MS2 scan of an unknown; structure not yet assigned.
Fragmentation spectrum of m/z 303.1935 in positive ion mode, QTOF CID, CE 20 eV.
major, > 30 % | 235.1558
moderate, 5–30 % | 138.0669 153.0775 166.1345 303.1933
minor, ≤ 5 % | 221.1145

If [M+H]+ is correct, the neutral compound is 303.1935 - 1.0073 = 302.1862 Da.
Mass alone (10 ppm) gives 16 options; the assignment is C15H22N6O, error +2.4 ppm, RDBE 8.
Interpreting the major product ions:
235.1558 C12H19N4O+, loss of C3H4N2
166.1345 C9H16N3+, loss of C6H7N3O
153.0775 C6H9N4O+, loss of C9H14N2
138.0669 C6H8N3O+, loss of C9H15N3
Which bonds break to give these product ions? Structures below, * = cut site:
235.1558 *CCNC(=O)Nc1ccnn1C1CCCCC1
166.1345 *Nc1ccnn1C1CCCCC1
153.0775 *NC(=O)NCCn1ccnc1
138.0669 *C(=O)NCCn1ccnc1
What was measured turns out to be O=C(NCCn1ccnc1)Nc1ccnn1C1CCCCC1, i.e. C15H22N6O.
